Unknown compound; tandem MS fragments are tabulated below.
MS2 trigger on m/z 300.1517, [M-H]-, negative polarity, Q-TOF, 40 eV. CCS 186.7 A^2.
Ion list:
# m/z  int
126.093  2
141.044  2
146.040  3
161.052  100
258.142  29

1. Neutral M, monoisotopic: 301.1590
2. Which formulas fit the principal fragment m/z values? 258.142 C15H17FN3-, 161.052 C9H6FN2-
3. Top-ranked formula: C17H20FN3O
4. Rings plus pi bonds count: 9
5. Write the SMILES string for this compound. CC(=O)N1CCC(CNc2ccnc3c(F)cccc23)CC1
